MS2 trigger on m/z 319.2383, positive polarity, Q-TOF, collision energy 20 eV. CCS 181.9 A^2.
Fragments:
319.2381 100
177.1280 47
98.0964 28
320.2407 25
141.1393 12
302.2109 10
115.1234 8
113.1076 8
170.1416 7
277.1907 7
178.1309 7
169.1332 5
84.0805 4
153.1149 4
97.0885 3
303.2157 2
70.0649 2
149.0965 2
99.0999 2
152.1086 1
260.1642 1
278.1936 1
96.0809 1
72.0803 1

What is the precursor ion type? [M+H]+
Assign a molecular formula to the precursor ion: C19H31N2O2+
Can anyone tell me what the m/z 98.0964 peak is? C6H12N+
Which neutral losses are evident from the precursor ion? H3N (ammonia) to 302.2109
Formula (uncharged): C19H30N2O2
Equivalents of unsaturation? 6
Annotation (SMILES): Cc1ccc(C(C)C)c(OC(C)C(=O)N2CCC(N)CC2C)c1
